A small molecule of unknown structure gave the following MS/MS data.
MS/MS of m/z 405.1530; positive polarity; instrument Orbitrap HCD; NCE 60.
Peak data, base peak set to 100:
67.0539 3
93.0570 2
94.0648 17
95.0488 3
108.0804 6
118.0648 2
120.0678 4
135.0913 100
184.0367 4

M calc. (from [M+H]+): 405.1530 - 1.0073 = 404.1457 Da
Mass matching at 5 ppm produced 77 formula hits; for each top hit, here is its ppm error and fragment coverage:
C18H16N10O2 -0.1 ppm, 100%
C14H21FN6O7 +0.4 ppm, 100%
C20H19F3N4O2 -0.7 ppm, 100%
No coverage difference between C20H19F3N4O2 and C18H16N10O2 was observed; formula = C20H19F3N4O2 (-0.7 ppm, RDBE 12).
Identify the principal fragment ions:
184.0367 C9H5F3N+, loss of C11H15N3O2
135.0913 C8H11N2+, loss of C12H9F3N2O2
120.0678 C7H8N2+, loss of C13H12F3N2O2
108.0804 C7H10N+, loss of C13H10F3N3O2
94.0648 C6H8N+, loss of C14H12F3N3O2
Correct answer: Cc1oc(-c2cccc(C(F)(F)F)c2)nc1C(=O)NC1CCCc2nn(C)cc21 with formula C20H19F3N4O2
Stereo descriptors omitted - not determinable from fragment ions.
